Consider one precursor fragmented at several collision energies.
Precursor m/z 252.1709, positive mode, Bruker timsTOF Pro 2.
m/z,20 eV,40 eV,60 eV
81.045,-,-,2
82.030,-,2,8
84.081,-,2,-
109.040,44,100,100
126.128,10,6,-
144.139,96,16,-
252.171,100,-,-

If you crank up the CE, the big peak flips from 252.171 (C13H22N3O2+) to 109.040 (C5H5N2O+).
Q: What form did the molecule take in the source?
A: [M+H]+
Q: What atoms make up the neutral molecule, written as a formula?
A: C13H21N3O2
Q: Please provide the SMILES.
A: Cc1[nH]ncc1C(=O)N1CCC(CO)(C(C)C)C1
